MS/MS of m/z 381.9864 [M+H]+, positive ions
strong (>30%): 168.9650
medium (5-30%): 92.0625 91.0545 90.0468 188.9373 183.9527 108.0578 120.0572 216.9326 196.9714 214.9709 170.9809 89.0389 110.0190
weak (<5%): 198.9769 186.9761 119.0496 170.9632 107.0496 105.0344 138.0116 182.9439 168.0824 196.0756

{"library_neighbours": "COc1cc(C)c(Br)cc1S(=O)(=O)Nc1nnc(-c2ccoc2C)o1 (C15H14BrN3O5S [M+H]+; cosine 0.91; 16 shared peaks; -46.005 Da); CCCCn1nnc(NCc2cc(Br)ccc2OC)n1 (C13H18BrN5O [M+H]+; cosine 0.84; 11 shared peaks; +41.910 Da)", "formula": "C14H12BrN3O3S", "precursor_ion": "C14H13BrN3O3S+", "smiles": "COc1cc(C)c(Br)cc1S(=O)(=O)n1nnc2ccccc21", "instrument": "Bruker timsTOF Pro 2", "collision_energy": "40 eV", "ccs": "172.5"}
